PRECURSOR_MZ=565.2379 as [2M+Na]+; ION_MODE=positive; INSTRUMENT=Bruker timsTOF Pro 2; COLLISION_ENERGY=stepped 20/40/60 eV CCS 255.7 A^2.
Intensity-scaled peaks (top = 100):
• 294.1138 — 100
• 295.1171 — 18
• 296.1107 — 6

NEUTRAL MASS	271.1242
FORMULA	C13H21NO3S
FRAGMENTS	294.1138 C13H21NNaO3S+
